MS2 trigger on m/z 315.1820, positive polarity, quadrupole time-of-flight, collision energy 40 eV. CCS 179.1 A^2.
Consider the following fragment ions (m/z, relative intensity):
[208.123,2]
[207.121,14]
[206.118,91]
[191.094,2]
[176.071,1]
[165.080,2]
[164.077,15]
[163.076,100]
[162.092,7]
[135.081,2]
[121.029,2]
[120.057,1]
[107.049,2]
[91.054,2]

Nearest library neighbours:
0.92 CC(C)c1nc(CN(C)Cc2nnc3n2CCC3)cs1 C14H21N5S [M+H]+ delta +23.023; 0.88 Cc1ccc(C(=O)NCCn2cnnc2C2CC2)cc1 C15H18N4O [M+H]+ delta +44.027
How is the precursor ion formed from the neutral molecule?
[M+H]+
Neutral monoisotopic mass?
314.1743
Formulas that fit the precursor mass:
C17H22N4O2 (+1.4 ppm), C14H28F2O3S (+6.4 ppm), C9H27ClN8S (-6.6 ppm); 28 CHNOPSFCl formulas within 10 ppm
Composition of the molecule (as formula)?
C17H22N4O2
Putative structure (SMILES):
CC(C)c1ccc(O)c(C(=O)NCCn2cnnc2C2CC2)c1
Annotated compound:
N-[2-(3-cyclopropyl-4H-1,2,4-triazol-4-yl)ethyl]-2-hydroxy-5-(propan-2-yl)benzamide
